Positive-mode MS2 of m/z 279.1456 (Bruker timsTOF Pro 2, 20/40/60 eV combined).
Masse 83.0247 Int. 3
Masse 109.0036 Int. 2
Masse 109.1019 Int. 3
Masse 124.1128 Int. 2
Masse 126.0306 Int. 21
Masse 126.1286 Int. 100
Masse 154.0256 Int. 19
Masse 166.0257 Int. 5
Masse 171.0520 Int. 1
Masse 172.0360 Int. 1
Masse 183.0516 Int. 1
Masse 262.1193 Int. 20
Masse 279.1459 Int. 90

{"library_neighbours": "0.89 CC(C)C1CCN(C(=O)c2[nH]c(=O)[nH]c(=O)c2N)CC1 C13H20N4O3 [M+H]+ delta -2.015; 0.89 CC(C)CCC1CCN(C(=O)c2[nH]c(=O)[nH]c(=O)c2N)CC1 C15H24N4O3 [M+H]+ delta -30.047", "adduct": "[M+H]+", "neutral_mass": "278.1379", "candidate_formulas": "C13H18N4O3 (+1.6 ppm), C11H23N2O4P (-4.4 ppm), C8H19ClN8O (+4.6 ppm), C12H22O7 (+6.4 ppm), C11H15FN8 (-7.4 ppm); 12 CHNOPSFCl formulas within 10 ppm", "formula": "C13H18N4O3", "precursor_ion": "C13H19N4O3+", "neutral_losses": "H3N (ammonia) to 262.1193", "smiles": "Nc1c(C(=O)N2CC3CCCCC3C2)[nH]c(=O)[nH]c1=O", "name": "5-amino-6-(octahydro-1H-isoindole-2-carbonyl)-1,2,3,4-tetrahydropyrimidine-2,4-dione"}
